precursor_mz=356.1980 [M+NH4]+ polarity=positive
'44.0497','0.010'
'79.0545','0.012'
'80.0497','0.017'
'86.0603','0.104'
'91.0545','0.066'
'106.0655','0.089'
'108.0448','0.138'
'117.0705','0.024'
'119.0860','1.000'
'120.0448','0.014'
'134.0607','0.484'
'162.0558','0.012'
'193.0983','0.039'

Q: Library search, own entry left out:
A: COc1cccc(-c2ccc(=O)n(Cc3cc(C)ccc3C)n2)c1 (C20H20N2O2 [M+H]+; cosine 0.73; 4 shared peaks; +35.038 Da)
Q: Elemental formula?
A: C20H22N2O3
Q: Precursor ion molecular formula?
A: C20H26N3O3+
Q: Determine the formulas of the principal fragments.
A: 134.0607 C8H8NO+, 119.0860 C9H11+, 108.0448 C6H6NO+, 106.0655 C7H8N+, 86.0603 C4H8NO+
Q: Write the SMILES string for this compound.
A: C1C(C(=O)NC)Oc2ccccc2N1C(=O)Cc1cc(C)ccc1C
Q: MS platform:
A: Orbitrap ID-X
Q: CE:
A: NCE 60%
